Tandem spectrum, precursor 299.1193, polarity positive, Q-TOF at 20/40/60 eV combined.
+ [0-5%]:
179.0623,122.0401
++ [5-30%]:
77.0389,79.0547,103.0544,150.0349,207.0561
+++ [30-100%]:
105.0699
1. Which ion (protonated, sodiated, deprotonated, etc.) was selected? [M+H]+
2. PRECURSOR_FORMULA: C17H16FN2O2+
3. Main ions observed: 150.0349 C8H5FNO+, 105.0699 C8H9+, 103.0544 C8H7+, 79.0547 C6H7+, 77.0389 C6H5+
4. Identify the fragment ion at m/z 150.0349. C8H5FNO+
5. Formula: C17H15FN2O2
6. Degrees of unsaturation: 11
7. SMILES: Cc1ccccc1CNC(=O)COc1ccc(C#N)cc1F
